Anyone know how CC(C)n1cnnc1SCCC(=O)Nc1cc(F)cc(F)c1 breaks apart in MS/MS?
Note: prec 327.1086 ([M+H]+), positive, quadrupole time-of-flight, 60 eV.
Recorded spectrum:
{(75.0014 0.04); (102.0123 1.00) (C2H4N3S+); (104.0081 0.05); (110.0401 0.05) (C6H5FN+); (130.0466 0.13) (C6H6F2N+); (142.0469 0.03) (C7H6F2N+); (144.0595 0.05) (C5H10N3S+)}
